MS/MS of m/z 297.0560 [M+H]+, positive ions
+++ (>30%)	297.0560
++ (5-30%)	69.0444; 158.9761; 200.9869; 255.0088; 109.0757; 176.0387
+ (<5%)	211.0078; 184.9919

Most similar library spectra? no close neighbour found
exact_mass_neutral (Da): 296.0483
Candidate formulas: C11H17ClO5S (+0.7 ppm), C14H14Cl2N2O (+1.4 ppm), C8H15ClF2O7 (+4.3 ppm); 33 CHNOPSFCl formulas within 5 ppm
Formula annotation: C14H14Cl2N2O
Which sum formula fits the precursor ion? C14H15Cl2N2O+
Can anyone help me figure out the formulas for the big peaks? 255.0088 C11H9Cl2N2O+; 200.9869 C9H7Cl2O+; 176.0387 C11H9Cl+; 158.9761 C7H5Cl2+; 109.0757 C6H9N2+; 69.0444 C3H5N2+
What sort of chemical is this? Benzenoids > Benzene and substituted derivatives > Benzylethers
Biosynthetic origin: Alkaloids > Histidine alkaloids
What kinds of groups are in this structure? benzene ring; imidazole; aryl chloride
Assigned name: Enilconazole
Structural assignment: C=CCOC(Cn1ccnc1)c1ccc(Cl)cc1Cl
Producer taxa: Ganoderma lucidum
Instrument: Orbitrap ID-X
Collision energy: 20% (normalized)
